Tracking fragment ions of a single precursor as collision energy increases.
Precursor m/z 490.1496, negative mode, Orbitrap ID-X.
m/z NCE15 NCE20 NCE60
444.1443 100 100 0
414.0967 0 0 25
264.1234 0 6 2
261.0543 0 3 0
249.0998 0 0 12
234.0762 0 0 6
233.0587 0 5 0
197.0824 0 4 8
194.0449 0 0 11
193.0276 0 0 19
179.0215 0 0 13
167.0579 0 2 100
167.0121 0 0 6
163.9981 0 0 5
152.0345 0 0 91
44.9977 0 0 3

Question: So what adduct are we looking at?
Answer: [M+HCOO]-
Question: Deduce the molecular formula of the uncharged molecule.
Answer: C21H24ClN5O4
Question: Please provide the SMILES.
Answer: COc1cc(NC(=O)C2CCCN(c3nnc4ccc(Cl)cn34)C2)cc(OC)c1OC
Question: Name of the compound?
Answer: 1-{6-CHLORO-[1,2,4]TRIAZOLO[4,3-A]PYRIDIN-3-YL}-N-(3,4,5-TRIMETHOXYPHENYL)PIPERIDINE-3-CARBOXAMIDE
